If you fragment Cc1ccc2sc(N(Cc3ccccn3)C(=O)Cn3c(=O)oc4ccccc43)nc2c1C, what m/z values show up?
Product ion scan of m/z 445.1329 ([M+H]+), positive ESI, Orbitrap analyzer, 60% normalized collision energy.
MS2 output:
253.0793[100]; 270.1062[90]; 178.0558[71]; 148.0388[36]; 177.0478[28]
152.0524[27]; 110.0598[22]; 93.0570[17]; 95.0489[17]
